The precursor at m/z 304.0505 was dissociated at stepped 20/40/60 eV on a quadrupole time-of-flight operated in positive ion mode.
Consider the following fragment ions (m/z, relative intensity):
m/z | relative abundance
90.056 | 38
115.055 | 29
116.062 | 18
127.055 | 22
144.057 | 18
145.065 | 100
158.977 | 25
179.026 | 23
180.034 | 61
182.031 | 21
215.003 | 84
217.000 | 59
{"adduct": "[M+H]+", "formula": "C13H15Cl2NO3", "smiles": "COCC(=O)NC1CCCOc2c1ccc(Cl)c2Cl"}
